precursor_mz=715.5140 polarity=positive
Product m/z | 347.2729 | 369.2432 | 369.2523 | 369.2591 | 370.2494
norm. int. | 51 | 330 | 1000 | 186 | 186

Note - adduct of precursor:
[2M+Na]+
What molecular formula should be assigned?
C21H34N2O2
Which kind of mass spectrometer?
Bruker timsTOF Pro 2
Energy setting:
20 eV
CCS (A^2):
271.4
